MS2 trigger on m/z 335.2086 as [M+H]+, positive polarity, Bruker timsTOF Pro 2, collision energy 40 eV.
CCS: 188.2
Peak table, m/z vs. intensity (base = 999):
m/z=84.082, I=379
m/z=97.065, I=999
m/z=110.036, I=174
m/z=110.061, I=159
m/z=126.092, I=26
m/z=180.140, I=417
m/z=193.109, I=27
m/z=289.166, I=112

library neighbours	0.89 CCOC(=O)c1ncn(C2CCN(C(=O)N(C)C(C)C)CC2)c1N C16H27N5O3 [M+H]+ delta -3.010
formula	C17H26N4O3
smiles	CCC1CC1C(=O)N1CCC(n2cnc(C(=O)OCC)c2N)CC1
name	rac-ethyl 5-amino-1-{1-[(1R,2R)-2-ethylcyclopropanecarbonyl]piperidin-4-yl}-1H-imidazole-4-carboxylate
